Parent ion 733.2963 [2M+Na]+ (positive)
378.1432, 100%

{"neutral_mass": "355.1532", "formula": "C19H21N3O4", "fragments": "378.1432 C19H21N3NaO4+", "instrument": "Bruker timsTOF Pro 2", "collision_energy": "40 eV", "ccs": "254.9"}
